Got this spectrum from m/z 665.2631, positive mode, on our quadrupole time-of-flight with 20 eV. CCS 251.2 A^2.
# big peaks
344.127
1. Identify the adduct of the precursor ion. [2M+Na]+
2. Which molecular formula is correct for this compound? C20H19NO3
3. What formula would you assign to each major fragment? 344.127 C20H19NNaO3+
